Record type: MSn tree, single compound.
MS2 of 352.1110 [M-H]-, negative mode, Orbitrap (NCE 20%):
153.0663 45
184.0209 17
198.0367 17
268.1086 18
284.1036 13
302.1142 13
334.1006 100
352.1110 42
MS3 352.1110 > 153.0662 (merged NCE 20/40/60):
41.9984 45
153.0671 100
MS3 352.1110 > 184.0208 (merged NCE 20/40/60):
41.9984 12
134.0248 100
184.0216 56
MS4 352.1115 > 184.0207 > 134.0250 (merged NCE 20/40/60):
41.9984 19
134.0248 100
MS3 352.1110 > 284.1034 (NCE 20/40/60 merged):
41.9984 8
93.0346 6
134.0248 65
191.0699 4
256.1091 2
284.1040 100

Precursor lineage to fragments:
C16H16F2N3O4- -(C9H7F2NO2)-> C7H9N2O2-
C16H16F2N3O4- -(CH2F2O)-> C15H14N3O3-
Give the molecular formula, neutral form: C16H17F2N3O4
Report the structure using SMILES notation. NC(=O)C1(NC(=O)CN2C(=O)C(F)(F)Oc3ccccc32)CCCC1
